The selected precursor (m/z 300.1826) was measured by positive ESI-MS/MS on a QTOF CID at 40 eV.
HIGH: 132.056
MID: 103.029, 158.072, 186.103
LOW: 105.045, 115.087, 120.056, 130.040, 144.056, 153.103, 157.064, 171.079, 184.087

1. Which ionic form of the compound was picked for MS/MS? [M+H]+
2. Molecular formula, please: C16H21N5O
3. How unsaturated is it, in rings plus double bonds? 9
4. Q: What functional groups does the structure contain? aniline nitrogen; nitrile; urea; pyridine; piperidine
5. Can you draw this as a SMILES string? CCN1CCN(C2CCN(c3ccc(C#N)cn3)CC2)C1=O
6. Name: 6-[4-(3-ethyl-2-oxoimidazolidin-1-yl)piperidin-1-yl]pyridine-3-carbonitrile
